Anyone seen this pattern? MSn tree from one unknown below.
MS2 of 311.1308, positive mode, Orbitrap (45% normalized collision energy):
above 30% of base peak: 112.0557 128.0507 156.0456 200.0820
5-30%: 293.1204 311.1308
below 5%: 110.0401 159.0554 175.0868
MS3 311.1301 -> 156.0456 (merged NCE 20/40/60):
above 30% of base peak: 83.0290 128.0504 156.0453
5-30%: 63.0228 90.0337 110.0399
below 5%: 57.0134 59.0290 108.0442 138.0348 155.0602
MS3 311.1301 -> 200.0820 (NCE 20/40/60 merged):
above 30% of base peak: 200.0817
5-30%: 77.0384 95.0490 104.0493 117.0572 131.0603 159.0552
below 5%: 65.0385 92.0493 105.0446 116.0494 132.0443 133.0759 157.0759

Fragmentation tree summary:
C17H16FN4O+ -(C6H6FN)-> C11H10N3O+
{"adduct": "[M+H]+", "formula": "C17H15FN4O", "smiles": "Cc1cc(NC(=O)c2ccc(F)c(C)n2)n(-c2ccccc2)n1"}
